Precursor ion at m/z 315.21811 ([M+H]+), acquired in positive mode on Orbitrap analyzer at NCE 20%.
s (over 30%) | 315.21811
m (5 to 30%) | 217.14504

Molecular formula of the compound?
C18H26N4O
Exercise: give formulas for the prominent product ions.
217.14504 C12H17N4+
Structural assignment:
CCn1c(C2CCN(C(=O)CC(C)(C)C)C2)nc2cccnc21
Compound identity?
1-(3-{3-ETHYL-3H-IMIDAZO[4,5-B]PYRIDIN-2-YL}PYRROLIDIN-1-YL)-3,3-DIMETHYLBUTAN-1-ONE
